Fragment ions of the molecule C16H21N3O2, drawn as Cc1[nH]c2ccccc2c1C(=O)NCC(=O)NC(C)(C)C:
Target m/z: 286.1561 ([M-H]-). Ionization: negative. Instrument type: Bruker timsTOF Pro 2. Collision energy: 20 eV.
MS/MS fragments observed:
over 30% | 130.0663,155.0825
5 to 30% | 286.1566
